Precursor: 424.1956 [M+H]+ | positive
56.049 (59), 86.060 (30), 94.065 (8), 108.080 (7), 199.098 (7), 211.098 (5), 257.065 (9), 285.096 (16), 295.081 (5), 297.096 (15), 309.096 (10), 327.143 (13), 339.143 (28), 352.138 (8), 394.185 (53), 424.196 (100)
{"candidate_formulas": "C20H24F3N5O2 (+0.3 ppm), C16H29F4NO7 (+0.7 ppm), C16H31FN5O3PS (+3.3 ppm); 57 CHNOPSFCl formulas within 5 ppm", "formula": "C20H24F3N5O2", "precursor_ion": "C20H25F3N5O2+", "fragments": "394.185 C19H23F3N5O+; 339.143 C16H18F3N4O+; 285.096 C12H12F3N4O+; 86.060 C4H8NO+; 56.049 C3H6N+", "smiles": "C1OCC1N1CC2C(C1)C2c1cc(-c2cnc(N)c(OC(F)(F)F)c2)nn1C(C)C", "name": "DLK-IN-1", "instrument": "Orbitrap ID-X, MSn scans merged into one pseudo-MS2", "collision_energy": "stepped or merged NCE 20/40/45/60"}
